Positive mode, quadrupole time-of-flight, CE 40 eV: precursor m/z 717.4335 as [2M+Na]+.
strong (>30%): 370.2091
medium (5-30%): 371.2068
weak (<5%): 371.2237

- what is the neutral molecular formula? C19H29N3O3
- Compute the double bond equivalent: 7
